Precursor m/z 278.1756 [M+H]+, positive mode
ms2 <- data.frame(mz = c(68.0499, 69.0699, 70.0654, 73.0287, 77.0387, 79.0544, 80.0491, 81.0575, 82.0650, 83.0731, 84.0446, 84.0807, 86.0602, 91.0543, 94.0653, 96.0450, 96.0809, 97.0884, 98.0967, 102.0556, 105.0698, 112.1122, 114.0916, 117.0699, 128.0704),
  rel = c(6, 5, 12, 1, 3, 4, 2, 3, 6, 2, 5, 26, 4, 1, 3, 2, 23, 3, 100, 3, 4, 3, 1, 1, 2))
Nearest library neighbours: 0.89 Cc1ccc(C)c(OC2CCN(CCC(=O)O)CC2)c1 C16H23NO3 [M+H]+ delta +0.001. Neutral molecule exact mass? 277.1678. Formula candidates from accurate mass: C16H23NO3 (+1.9 ppm), C14H25F2NS (+2.7 ppm), C11H24ClN5O (+5.0 ppm); 8 CHNOPSFCl formulas within 10 ppm. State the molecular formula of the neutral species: C16H23NO3. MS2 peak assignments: 98.0967 C6H12N+; 96.0809 C6H10N+; 84.0807 C5H10N+. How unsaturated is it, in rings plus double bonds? 6. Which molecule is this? 3-[4-(2,6-dimethylphenoxy)piperidin-1-yl]propanoic acid. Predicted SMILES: Cc1cccc(C)c1OC1CCN(CCC(=O)O)CC1. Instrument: Bruker timsTOF Pro 2. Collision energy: 60 eV. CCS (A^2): 168.4.
